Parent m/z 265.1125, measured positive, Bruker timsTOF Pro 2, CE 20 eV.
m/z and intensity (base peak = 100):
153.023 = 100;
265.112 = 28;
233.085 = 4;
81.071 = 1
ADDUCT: [M+H]+
FORMULA: C12H16N4OS
PRECURSOR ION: C12H17N4OS+
FRAGMENTS: 233.085 C11H13N4S+; 153.023 C5H5N4S+
GROUPS: methoxy; thioether; imidazole; pyrimidine
SMILES: COC1CCCC(Sc2nc3ncncc3[nH]2)C1
